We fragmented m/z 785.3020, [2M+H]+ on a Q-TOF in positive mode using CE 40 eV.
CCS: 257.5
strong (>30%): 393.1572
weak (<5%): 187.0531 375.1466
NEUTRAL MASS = 392.1485
FORMULA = C21H20N4O4
PRECURSOR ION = C42H41N8O8+
FRAGMENTS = 375.1466 C21H19N4O3+
GROUPS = amide, lactam, methoxy, benzene ring, pyridine
SMILES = COc1ccccc1N1CCC(NC(=O)c2c(-c3ccccn3)noc2C)C1=O
